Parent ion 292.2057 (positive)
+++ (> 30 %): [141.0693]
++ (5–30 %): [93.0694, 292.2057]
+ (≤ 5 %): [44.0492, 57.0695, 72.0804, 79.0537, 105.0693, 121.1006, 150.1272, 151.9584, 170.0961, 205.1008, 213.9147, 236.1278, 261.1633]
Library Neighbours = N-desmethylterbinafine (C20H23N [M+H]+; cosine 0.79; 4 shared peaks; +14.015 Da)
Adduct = [M+H]+
Neutral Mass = 291.1987
Formula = C21H25N
Smiles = CN(CC=CC#CC(C)(C)C)Cc1cccc2ccccc12
Name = terbinafine
Instrument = Orbitrap ID-X
Collision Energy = NCE 20%
